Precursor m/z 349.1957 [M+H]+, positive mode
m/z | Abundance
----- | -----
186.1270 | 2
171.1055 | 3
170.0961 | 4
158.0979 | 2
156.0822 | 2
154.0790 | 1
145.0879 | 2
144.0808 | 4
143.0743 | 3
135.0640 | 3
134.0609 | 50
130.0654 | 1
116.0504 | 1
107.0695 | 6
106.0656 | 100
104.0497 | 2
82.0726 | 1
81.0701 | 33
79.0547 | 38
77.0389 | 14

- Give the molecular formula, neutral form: C19H28N2O2S
- PRECURSOR_FORMULA: C19H29N2O2S+
- Neutral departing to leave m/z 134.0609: C11H21NOS
- DBE: 7
- Groups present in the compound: amide, methoxy, aniline nitrogen, thioether, benzene ring
- SMILES: COC1CCC(Nc2cccc(C(=O)N3CCSCC3)c2C)CC1
- Instrument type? Bruker timsTOF Pro 2
- CE: 60 eV
- Collision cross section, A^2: 190.8
